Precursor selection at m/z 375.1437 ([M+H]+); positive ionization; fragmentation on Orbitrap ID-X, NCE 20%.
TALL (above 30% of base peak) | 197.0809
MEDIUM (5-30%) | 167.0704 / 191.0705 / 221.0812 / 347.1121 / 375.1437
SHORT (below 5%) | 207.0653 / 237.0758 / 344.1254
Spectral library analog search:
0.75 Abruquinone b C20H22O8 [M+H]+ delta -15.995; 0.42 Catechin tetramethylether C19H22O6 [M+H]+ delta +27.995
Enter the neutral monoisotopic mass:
374.1366
Which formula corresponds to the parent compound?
C20H22O7
Degrees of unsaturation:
10
Based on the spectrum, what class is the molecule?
Phenylpropanoids and polyketides > Isoflavonoids > Furanoisoflavonoids
Annotated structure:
C12Oc3c(cc(OC)c(OC)c3OC)C1COc1cc(OC)c(OC)cc12
Proposed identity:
2,3,8,9,10-pentamethoxy-6a,11a-dihydro-6H-[1]benzofuro[3,2-c]chromene
